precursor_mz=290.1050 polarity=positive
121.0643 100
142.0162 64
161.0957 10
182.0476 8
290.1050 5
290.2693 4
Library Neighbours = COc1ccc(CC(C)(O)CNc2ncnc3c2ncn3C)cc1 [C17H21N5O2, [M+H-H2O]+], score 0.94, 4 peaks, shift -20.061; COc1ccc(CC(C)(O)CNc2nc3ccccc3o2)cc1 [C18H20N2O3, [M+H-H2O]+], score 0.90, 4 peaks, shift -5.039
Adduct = [M+H-H2O]+
Formula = C15H18ClN3O2
Groups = alcohol, methoxy, benzene ring, pyrimidine, aryl chloride
Smiles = COc1ccc(CC(C)(O)CNc2ncc(Cl)cn2)cc1
Instrument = Orbitrap ID-X
Collision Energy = NCE 30
